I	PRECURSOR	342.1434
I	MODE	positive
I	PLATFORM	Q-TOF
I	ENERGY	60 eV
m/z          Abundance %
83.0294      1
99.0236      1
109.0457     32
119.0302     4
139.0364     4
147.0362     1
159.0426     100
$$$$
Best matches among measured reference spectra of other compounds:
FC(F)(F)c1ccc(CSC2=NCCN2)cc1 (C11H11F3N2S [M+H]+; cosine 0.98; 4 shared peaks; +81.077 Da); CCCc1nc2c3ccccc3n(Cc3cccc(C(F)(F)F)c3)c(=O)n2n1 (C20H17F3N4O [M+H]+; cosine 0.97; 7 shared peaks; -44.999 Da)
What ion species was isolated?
[M+H]+
What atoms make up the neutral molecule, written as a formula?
C16H18F3N3O2
What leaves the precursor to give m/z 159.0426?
C8H13N3O2
Propose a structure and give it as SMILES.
Cn1cc(OC2CN(Cc3cccc(C(F)(F)F)c3)CC2O)cn1
